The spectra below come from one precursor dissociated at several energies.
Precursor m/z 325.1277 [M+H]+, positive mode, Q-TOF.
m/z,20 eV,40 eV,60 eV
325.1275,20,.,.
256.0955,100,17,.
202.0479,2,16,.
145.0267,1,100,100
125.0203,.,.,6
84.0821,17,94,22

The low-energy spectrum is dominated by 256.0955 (C13H13F3NO+), the high-energy spectrum by 145.0267 (C7H4F3+).
fragments: 256.0955 C13H13F3NO+; 202.0479 C9H7F3NO+; 145.0267 C7H4F3+; 84.0821 C5H10N+
formula: C15H15F3N4O
smiles: O=C(Cc1cc(F)c(F)cc1F)N1CCC(n2ccnn2)CC1
name: 1-[4-(1H-1,2,3-triazol-1-yl)piperidin-1-yl]-2-(2,4,5-trifluorophenyl)ethan-1-one
